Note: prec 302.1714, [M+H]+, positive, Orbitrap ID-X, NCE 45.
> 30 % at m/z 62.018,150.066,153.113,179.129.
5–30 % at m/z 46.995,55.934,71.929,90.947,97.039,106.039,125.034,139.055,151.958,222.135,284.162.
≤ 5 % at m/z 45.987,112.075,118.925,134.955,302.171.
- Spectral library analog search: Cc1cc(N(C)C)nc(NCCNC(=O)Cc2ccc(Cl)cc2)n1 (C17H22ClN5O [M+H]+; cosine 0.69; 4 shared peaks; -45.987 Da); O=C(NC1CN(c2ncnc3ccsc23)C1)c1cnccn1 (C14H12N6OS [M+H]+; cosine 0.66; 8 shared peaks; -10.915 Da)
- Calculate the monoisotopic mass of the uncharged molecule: 301.1651
- Formulas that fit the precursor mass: C19H21F2N (-0.3 ppm), C10H24FN3O6 (-2.6 ppm), C14H19N7O (-3.3 ppm), C8H24ClN7O3 (+4.0 ppm), C16H22F3NO (-4.1 ppm); 10 CHNOPSFCl formulas within 5 ppm
- What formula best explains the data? C14H19N7O
- Note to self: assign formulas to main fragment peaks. 284.162 C14H18N7+; 179.129 C9H15N4+; 153.113 C7H13N4+; 150.066 C7H8N3O+; 106.039 C5H4N3+
